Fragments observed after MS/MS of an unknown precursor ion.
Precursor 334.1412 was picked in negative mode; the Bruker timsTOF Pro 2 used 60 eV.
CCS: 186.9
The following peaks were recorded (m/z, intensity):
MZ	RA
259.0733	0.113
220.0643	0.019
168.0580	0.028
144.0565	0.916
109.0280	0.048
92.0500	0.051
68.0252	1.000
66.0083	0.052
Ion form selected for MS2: [M-H]-. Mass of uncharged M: 335.1495. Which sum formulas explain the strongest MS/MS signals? 144.0565 C8H6N3-; 68.0252 C2H2N3-; 66.0083 C2N3-. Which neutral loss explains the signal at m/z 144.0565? C9H10N4O. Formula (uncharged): C17H17N7O. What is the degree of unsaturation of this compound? 13. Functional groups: amide; aniline nitrogen; benzene ring; pyrrolidine; pyrimidine. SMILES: C(=O)(Nc1cncnc1N1CCCC1)c1ccc(-n2cnnc2)cc1.
